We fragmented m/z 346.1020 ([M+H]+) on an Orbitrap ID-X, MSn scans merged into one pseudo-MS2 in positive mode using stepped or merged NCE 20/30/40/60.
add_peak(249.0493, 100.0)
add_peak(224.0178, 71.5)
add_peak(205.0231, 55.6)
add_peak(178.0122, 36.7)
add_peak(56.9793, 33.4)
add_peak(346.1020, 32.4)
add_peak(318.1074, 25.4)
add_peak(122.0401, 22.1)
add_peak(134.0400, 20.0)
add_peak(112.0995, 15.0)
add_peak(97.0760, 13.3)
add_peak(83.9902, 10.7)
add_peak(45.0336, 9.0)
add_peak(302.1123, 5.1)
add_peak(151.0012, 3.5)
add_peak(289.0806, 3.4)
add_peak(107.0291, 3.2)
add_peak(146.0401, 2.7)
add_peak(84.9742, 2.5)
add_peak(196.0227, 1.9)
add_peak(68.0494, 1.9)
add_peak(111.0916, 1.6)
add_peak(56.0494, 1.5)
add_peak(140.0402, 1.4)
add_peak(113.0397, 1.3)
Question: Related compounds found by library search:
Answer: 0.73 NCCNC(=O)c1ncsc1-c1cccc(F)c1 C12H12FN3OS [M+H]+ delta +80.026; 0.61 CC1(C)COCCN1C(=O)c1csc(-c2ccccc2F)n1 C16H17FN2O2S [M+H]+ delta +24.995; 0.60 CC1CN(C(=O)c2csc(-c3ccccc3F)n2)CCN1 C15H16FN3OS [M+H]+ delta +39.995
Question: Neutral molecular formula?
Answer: C17H16FN3O2S
Question: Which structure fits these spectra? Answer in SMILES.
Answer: O=C(c1csc(-c2ccc(F)cc2)n1)N1CCN(C2CC2)C(=O)C1
